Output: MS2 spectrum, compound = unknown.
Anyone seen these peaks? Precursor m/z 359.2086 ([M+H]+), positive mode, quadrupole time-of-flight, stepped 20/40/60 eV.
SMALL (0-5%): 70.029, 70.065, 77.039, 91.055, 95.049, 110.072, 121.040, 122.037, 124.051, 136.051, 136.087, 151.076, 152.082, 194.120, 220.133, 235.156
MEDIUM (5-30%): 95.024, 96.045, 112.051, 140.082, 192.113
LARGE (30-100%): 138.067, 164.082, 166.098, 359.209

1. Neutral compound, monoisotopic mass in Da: 358.2005
2. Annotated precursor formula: C19H27N4O3+
3. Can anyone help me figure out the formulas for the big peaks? 192.113 C10H14N3O+; 166.098 C8H12N3O+; 164.082 C8H10N3O+; 140.082 C6H10N3O+; 138.067 C6H8N3O+
4. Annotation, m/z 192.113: C10H14N3O+
5. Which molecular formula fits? C19H26N4O3
6. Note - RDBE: 9
7. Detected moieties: methoxy, tertiary amine, aniline nitrogen, benzene ring, piperazine, pyrimidine
8. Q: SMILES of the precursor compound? CCOc1ccnc(N2CCN(CCOc3ccccc3OC)CC2)n1
